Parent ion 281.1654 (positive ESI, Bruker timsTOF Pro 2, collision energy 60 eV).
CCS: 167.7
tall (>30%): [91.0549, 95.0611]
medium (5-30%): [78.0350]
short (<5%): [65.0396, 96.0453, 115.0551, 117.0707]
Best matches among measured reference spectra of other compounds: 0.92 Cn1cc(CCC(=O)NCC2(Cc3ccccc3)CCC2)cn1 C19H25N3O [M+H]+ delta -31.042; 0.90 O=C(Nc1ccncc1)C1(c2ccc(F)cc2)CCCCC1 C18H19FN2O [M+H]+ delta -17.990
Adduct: [M+H]+
Candidate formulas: C18H20N2O (+2.0 ppm), C15H21FN2O2 (-2.1 ppm), C14H26ClFO2 (-8.6 ppm); 14 CHNOPSFCl formulas within 10 ppm
Deduce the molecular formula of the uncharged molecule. C18H20N2O
Which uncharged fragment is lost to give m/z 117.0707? C9H12N2O
Functional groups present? amide; benzene ring; pyridine
Which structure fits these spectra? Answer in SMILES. O=C(Nc1ccncc1)C1CCCC1Cc1ccccc1
